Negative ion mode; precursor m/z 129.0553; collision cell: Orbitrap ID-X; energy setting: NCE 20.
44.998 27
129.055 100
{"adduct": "[M-H]-", "formula": "C6H10O3", "precursor_ion": "C6H9O3-", "fragments": "44.998 CHO2-", "np_class": "Fatty acids > Fatty Acids and Conjugates", "name": "4-methyl-2-oxopentanoic acid", "smiles": "CC(C)CC(=O)C(=O)O", "reported_from": "Homo sapiens"}
